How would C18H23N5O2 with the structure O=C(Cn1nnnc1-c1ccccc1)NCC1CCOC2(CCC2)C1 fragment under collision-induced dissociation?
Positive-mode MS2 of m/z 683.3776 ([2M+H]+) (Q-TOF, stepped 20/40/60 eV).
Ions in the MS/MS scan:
strong (>30%): 176.083 342.193 [C18H24N5O2+]
medium (5-30%): 119.062 314.187
weak (<5%): 93.071 [C7H9+] 95.086 [C7H11+] 131.061 160.088
CCS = 264.6
